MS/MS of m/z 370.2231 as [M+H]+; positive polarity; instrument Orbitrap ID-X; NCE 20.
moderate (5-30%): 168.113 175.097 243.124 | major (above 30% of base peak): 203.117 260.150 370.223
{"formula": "C20H27N5O2", "smiles": "C1CCCC(C(=O)NC(C)CC(=O)NCc2cccnc2-n2ccnc2)C1"}
